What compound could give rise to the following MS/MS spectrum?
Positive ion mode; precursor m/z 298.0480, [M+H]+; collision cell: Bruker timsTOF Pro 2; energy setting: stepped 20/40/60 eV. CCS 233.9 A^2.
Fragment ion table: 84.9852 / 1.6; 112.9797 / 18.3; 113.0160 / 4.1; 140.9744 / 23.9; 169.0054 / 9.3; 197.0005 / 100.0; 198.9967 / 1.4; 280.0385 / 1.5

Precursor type [M+H]+; M(neutral) = 298.0480 - 1.0073 = 297.0407 Da.
57 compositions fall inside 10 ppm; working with C13H12ClNO5 (+1.1 ppm; RDBE 8).
With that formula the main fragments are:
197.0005 C9H6ClO3+, loss of C4H7NO2
169.0054 C8H6ClO2+, loss of C5H7NO3
140.9744 C6H2ClO2+, loss of C7H11NO3
113.0160 C6H6Cl+, loss of C7H7NO5
112.9797 C5H2ClO+, loss of C8H11NO4
Substructure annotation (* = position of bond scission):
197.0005 *C(=O)c1cc(Cl)c2c(c1)OCCO2
169.0054 *c1cc(Cl)c2c(c1)OCCO2
We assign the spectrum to 1-(8-chloro-2,3-dihydro-1,4-benzodioxine-6-amido)cyclopropane-1-carboxylic acid, formula C13H12ClNO5, SMILES c12cc(C(=O)NC3(C(=O)O)CC3)cc(Cl)c1OCCO2.
